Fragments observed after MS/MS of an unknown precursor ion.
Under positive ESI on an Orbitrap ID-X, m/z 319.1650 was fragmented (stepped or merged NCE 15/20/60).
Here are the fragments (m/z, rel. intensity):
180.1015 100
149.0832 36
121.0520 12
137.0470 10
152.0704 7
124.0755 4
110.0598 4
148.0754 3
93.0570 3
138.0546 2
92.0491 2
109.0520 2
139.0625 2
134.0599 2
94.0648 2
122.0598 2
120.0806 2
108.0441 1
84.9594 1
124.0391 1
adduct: [M+H]+
neutral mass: 318.1580
precursor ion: C17H23N2O4+
fragments: 180.1015 C10H14NO2+, 152.0704 C8H10NO2+, 149.0832 C9H11NO+, 148.0754 C9H10NO+, 137.0470 C7H7NO2+, 124.0755 C7H10NO+, 121.0520 C7H7NO+, 110.0598 C6H8NO+
formula: C17H22N2O4
class: Phenol ethers / Aminophenyl ethers
smiles: COc1cc(N)ccc1OCCCOc1ccc(N)cc1OC
name: 4-[3-(4-amino-2-methoxyphenoxy)propoxy]-3-methoxyaniline
